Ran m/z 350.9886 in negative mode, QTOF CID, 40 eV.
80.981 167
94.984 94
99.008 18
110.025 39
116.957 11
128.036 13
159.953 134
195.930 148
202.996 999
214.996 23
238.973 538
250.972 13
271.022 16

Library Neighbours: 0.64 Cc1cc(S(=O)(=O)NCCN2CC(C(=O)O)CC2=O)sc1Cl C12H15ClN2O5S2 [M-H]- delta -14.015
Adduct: [M-H]-
Neutral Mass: 351.9954
Candidate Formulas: C10H11ClFN4O3PS (-0.9 ppm), C11H13ClN2O5S2 (+1.2 ppm), C8H9Cl2F3N4O4 (+1.7 ppm), C17H8ClF3OS (+6.3 ppm), C17H5F5OS (-6.4 ppm); 144 CHNOPSFCl formulas within 10 ppm
Formula: C11H13ClN2O5S2
Smiles: O=C(O)C1CC(=O)N(CCNS(=O)(=O)c2ccc(Cl)s2)C1
